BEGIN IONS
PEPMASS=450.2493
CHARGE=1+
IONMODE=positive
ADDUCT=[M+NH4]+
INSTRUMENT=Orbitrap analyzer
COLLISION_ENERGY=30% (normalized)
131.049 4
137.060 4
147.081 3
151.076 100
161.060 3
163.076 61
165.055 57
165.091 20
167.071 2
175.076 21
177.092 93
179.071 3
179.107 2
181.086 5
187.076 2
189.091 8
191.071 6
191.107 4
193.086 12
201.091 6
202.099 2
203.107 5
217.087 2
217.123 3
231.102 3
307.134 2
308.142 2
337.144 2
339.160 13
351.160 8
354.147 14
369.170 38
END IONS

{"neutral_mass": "432.2148", "precursor_ion": "C24H36NO7+", "fragments": "177.092 C11H13O2+, 163.076 C10H11O2+, 151.076 C9H11O2+", "formula": "C24H32O7", "rdbe": "9", "class": "Dibenzylbutane lignans", "np_class": "Shikimates and Phenylpropanoids > Lignans", "groups": "methoxy, benzene ring", "name": "Niranthin", "smiles": "COCC(Cc1ccc(OC)c(OC)c1)C(COC)Cc1cc(OC)c2c(c1)OCO2"}
